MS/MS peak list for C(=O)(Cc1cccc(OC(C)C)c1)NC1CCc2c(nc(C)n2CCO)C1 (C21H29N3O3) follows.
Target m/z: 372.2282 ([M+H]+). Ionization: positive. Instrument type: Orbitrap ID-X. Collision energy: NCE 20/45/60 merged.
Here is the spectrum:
45.033 45 C2H5O+
79.054 38 C6H7+
81.070 46 C6H9+
94.065 108 C6H8N+
107.049 41 C7H7O+
118.065 64 C8H8N+
120.081 123 C8H10N+
134.084 45 C8H10N2+
135.092 84 C8H11N2+
138.091 313 C8H12NO+
177.102 42 C10H13N2O+
178.110 62 C10H14N2O+
179.118 999 C10H15N2O+
196.145 72 C10H18N3O+
212.164 91
372.228 342 C21H30N3O3+
